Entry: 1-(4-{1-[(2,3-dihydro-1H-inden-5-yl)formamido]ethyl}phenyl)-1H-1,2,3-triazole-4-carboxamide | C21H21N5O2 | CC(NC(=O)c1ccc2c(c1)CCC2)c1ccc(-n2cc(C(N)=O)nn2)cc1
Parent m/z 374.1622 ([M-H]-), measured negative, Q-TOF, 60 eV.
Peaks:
s [30-100%] | 116.0508; 141.0472; 142.0663; 287.1191
m [5-30%] | 83.0252; 159.0555; 185.0711
w [0-5%] | 92.0493; 144.0448; 159.0647; 184.0500; 234.0981
CCS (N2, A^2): 207.0
